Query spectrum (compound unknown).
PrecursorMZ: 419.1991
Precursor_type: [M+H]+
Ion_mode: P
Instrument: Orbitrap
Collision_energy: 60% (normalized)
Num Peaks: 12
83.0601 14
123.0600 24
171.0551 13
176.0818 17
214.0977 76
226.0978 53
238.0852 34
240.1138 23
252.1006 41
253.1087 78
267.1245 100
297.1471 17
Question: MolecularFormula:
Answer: C23H23FN6O
Question: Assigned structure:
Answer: c1(F)ccc(C(C)Nc2nnc(-c3ccc(-n4cnc(C)c4)c(OC)n3)cc2C)cc1
